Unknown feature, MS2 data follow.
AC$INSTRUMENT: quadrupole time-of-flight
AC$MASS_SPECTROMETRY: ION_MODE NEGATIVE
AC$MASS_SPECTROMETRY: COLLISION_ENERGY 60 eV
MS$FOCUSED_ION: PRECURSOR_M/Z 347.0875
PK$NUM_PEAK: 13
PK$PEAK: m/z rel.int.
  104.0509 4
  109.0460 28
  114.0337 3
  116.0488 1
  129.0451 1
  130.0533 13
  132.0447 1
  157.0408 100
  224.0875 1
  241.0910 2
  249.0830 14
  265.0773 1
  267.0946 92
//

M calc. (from [M-H]-): 347.0875 + 1.0073 = 348.0948 Da
Elemental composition C17H17FN2O3S (+1.1 ppm, RDBE 10), picked from 109 formulas within 10 ppm.
Observed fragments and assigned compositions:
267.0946 C16H12FN2O-, loss of CH4O2S
249.0830 C16H10FN2-, loss of CH6O3S
157.0408 C9H5N2O-, loss of C8H11FO2S
130.0533 C8H6N2-, loss of C9H10FO3S
114.0337 C8H4N-, loss of C9H12FNO3S
109.0460 C7H6F-, loss of C10H10N2O3S
104.0509 C7H6N-, loss of C10H10FNO3S
Matched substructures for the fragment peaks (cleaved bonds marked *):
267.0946 *N1CCc2c(NC(=O)c3ccc(F)c(C)c3)cccc21
157.0408 *C(=O)Nc1cccc2c1CCN2*
130.0533 *Nc1cccc2c1CCN2*
114.0337 *c1cccc2c1CCN2*
It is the C17H17FN2O3S compound drawn as Cc1cc(C(=O)Nc2cccc3c2CCN3S(C)(=O)=O)ccc1F.
